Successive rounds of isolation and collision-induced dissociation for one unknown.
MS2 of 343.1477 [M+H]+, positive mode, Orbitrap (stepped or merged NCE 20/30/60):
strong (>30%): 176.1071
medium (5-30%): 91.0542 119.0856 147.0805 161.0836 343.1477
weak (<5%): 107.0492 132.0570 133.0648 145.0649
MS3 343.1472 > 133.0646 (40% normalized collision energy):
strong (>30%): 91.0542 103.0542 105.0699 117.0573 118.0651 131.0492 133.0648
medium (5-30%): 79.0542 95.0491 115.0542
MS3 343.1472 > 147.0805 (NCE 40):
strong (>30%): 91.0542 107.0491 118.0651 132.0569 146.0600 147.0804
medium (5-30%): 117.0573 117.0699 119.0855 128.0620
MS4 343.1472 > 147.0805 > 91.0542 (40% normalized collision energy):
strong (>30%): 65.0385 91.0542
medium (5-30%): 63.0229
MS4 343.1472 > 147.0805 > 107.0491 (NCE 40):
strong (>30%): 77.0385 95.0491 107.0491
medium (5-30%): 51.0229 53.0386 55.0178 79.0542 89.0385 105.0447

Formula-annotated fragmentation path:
C19H23N2O2S+ -(C10H14N2OS)-> C9H9O+
C19H23N2O2S+ -(C9H12N2OS)-> C10H11O+ -(C3H4O)-> C7H7+
C19H23N2O2S+ -(C9H12N2OS)-> C10H11O+ -(C3H4)-> C7H7O+
formula	C19H22N2O2S
smiles	S(C)c1cccc(NC(=O)CN2CCc3ccc(O)cc3CC2)c1
